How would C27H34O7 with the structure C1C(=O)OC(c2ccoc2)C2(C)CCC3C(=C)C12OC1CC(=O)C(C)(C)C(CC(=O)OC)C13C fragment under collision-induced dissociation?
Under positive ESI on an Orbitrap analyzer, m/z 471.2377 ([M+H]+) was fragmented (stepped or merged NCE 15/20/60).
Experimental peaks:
# INTENSE (> 30 %)
81.0333 95.0491 411.2170 439.2122 471.2389
# MODERATE (5–30 %)
67.0541 95.0854 105.0696 425.2338 427.2484 453.2285
